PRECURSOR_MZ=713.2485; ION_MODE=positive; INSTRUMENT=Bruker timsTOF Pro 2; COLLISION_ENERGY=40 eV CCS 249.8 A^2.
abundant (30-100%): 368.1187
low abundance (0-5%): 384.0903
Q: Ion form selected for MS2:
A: [2M+Na]+
Q: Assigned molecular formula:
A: C18H17F2N3O2
